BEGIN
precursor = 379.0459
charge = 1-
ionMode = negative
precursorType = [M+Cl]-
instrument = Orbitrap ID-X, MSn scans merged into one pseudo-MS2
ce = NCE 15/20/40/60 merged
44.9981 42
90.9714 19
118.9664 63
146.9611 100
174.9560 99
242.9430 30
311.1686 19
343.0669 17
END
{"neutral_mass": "344.0755", "formula": "C13H14F2N4O3S", "groups": "sulfonamide, benzene ring, aryl fluoride", "smiles": "O=S(=O)(NCC1CCC(c2ncn[nH]2)O1)c1ccc(F)cc1F"}
